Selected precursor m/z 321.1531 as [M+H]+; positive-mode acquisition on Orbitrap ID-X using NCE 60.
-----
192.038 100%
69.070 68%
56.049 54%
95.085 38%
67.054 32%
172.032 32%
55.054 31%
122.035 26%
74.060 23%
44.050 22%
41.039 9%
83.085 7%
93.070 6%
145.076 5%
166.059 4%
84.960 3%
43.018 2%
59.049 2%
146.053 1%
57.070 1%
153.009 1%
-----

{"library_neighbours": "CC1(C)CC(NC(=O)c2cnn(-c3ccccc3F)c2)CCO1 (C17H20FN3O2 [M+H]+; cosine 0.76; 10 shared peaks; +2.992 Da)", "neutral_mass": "320.1460", "formula": "C13H19F3N4O2", "precursor_ion": "C13H20F3N4O2+", "smiles": "c1cn(CC(F)(F)F)nc1NC(=O)NC1CCOC(C)(C)C1"}
